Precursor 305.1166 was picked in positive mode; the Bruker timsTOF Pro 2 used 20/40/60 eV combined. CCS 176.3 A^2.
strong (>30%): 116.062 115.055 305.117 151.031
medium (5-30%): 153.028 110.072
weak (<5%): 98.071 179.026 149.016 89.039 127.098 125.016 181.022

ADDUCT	[M+H]+
FORMULA	C15H17ClN4O
SMILES	Cc1nnc(CNC(=O)C2(c3ccc(Cl)cc3)CC2)n1C
